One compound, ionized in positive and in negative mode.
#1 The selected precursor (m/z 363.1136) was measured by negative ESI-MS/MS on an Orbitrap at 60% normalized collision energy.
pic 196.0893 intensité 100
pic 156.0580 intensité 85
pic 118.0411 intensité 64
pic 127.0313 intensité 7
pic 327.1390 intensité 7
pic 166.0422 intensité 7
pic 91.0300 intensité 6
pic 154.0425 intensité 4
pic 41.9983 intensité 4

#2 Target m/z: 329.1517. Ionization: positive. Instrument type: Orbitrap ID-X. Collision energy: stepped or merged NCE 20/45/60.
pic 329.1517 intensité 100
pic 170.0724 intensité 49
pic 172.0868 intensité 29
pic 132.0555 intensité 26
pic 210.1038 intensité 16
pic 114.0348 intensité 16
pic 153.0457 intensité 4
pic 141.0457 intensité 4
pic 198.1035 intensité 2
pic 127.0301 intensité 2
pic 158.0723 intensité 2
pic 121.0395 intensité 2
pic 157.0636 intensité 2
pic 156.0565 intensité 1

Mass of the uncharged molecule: 328.1442 from 363.1136 as [M+Cl]-, 328.1444 from 329.1517 as [M+H]+.
FORMULA	C16H17FN6O
FRAGMENTS	from the [M+H]+ precursor, 210.1038 C10H13FN3O+, 172.0868 C10H10N3+, 170.0724 C7H9FN3O+, 153.0457 C7H6FN2O+, 132.0555 C7H6N3+
SMILES	Cc1nc(N(C)CC2CN(c3ccc(C#N)cn3)C2)[nH]c(=O)c1F
